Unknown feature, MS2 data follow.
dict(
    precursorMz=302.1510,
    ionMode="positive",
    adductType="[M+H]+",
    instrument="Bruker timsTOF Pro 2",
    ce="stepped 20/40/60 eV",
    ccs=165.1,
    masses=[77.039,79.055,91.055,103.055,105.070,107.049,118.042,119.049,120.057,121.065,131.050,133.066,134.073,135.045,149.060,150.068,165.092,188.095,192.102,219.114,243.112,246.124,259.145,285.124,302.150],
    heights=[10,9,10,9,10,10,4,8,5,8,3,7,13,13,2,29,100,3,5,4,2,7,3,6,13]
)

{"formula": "C16H19N3O3", "name": "5-{[2-(3,4-dimethoxyphenyl)ethyl]amino}-2-ethyl-1,3-oxazole-4-carbonitrile", "smiles": "CCc1nc(C#N)c(NCCc2ccc(OC)c(OC)c2)o1"}
